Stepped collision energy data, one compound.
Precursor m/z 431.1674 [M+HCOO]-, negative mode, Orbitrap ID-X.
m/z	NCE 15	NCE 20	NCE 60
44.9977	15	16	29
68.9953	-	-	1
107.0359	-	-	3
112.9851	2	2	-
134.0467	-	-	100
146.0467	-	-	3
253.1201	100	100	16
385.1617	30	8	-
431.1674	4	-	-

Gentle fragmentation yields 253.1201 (C13H13N6-) as the main ion, while stronger fragmentation makes 134.0467 (C5H4N5-) the main ion.
Q: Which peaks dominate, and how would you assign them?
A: 385.1617 C18H21N6O4-; 253.1201 C13H13N6-; 134.0467 C5H4N5-
Q: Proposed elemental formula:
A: C18H22N6O4
Q: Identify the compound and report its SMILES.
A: Nc1ccc(CCNc2ncnc3c2ncn3C2OC(CO)C(O)C2O)cc1
Q: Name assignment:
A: APNEA
